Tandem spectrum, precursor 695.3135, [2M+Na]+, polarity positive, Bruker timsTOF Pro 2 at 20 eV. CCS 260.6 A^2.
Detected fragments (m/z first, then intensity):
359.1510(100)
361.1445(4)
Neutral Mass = 336.1620
Formula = C16H24N4O2S
